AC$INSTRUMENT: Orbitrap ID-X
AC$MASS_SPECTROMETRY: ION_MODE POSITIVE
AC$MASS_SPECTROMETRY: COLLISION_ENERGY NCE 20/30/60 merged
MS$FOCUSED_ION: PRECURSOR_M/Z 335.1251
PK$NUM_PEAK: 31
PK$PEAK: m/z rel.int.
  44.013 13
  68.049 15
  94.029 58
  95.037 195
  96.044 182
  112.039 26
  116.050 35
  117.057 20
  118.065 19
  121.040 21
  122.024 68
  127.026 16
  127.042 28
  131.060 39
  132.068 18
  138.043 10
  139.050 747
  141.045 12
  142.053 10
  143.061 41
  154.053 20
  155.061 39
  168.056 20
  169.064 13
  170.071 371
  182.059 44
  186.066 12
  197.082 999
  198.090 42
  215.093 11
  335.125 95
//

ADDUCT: [M+H]+
NEUTRAL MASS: 334.1178
PRECURSOR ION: C17H15N6O2+
FRAGMENTS: 197.082 C11H9N4+; 139.050 C6H7N2O2+; 122.024 C6H4NO2+; 96.044 C5H6NO+; 95.037 C5H5NO+; 94.029 C5H4NO+
FORMULA: C17H14N6O2
RDBE: 14
GROUPS: amide; phenol; benzene ring; pyridine; pyrazole
SMILES: Cn1nc(-c2ccccc2)c2c(NC(=O)c3cncc(O)c3)[nH]nc21
